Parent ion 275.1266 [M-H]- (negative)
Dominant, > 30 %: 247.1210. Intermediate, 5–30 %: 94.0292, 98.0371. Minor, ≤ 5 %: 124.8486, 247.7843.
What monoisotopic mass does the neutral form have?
276.1335
Empirical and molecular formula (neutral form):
C12H16N6O2
In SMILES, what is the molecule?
CC(C)Oc1ccc(CNC(=O)Cn2cnnn2)cn1
Name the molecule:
N-{[6-(propan-2-yloxy)pyridin-3-yl]methyl}-2-(1H-1,2,3,4-tetrazol-1-yl)acetamide
MS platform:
Bruker timsTOF Pro 2
Collision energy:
20/40/60 eV combined
CCS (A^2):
181.5
